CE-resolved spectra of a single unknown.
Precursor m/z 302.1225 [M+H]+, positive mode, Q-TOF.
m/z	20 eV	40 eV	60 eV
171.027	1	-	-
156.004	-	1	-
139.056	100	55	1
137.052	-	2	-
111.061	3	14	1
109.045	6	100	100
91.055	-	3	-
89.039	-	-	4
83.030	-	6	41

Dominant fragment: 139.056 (C8H8FO+) at low energy, 109.045 (C7H6F+) at high energy.
{"fragments": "139.056 C8H8FO+; 111.061 C7H8F+; 109.045 C7H6F+; 83.030 C5H4F+", "formula": "C14H20FNO3S", "smiles": "CCCNC(=O)C(C)S(=O)Cc1cc(F)ccc1OC"}
